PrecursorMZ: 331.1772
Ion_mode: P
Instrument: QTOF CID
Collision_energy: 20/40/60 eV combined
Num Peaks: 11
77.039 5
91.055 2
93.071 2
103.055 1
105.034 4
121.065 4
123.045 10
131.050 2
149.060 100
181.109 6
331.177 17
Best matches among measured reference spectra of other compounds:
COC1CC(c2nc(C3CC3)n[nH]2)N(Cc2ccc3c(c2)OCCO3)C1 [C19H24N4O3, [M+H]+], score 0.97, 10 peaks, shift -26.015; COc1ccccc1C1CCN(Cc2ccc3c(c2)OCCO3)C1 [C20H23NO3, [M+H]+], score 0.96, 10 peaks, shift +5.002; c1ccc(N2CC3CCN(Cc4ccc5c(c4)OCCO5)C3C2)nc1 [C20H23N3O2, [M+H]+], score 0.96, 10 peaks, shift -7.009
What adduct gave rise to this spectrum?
[M+H]+
Molecular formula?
C17H22N4O3
Elucidated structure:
COC1CC(c2nc(C)n[nH]2)N(Cc2ccc3c(c2)OCCO3)C1
